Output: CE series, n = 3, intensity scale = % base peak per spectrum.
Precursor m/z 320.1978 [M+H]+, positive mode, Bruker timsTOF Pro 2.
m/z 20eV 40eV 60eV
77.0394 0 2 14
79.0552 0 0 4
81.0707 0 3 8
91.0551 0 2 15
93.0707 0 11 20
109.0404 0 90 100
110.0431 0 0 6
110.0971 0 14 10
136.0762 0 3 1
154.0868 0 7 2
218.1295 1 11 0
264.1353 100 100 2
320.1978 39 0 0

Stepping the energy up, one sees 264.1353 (C13H18N3O3+) lose its lead to 109.0404 (C5H5N2O+).
Fragment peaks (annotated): 264.1353 C13H18N3O3+; 218.1295 C12H16N3O+; 110.0971 C7H12N+; 109.0404 C5H5N2O+; 93.0707 C7H9+; 91.0551 C7H7+; 77.0394 C6H5+. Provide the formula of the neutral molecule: C17H25N3O3. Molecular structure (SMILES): Cn1nccc1C(=O)N1CC2CCCC2(C(=O)OC(C)(C)C)C1.
